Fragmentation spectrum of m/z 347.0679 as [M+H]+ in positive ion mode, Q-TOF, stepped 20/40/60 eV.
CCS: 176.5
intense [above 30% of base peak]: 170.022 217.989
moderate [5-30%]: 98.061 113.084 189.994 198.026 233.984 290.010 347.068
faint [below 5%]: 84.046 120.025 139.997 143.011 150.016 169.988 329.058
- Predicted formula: C14H13F3N2O3S
- Structure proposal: CC(C(=O)NC1CC1)S(=O)(=O)c1ccc(C#N)c(C(F)(F)F)c1
